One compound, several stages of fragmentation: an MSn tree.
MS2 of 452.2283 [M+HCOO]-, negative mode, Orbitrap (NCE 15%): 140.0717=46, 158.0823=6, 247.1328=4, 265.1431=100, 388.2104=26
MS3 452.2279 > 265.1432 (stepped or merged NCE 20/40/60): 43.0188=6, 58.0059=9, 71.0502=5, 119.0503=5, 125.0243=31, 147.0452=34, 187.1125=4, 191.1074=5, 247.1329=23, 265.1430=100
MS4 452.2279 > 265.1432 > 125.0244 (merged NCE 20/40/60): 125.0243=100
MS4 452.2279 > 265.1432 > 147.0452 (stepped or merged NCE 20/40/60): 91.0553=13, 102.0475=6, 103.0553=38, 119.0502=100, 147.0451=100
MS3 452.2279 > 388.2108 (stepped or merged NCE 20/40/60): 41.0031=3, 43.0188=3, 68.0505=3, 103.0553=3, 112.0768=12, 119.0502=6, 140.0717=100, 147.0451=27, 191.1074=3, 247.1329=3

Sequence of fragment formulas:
C23H34NO8- -(C8H13NO4)-> C15H21O4- -(C9H16O)-> C6H5O3-
C23H34NO8- -(C8H13NO4)-> C15H21O4- -(C6H14O2)-> C9H7O2-
C23H34NO8- -(CH4O3)-> C22H30NO5-
Which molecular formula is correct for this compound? C22H33NO6. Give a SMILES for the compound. CC(=O)NC(C(=O)OC1CCC(C)(C)C2CC=C3C(=O)OCC3(O)C12C)C(C)C. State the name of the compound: Berkedrimane B. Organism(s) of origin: Penicillium solitum.
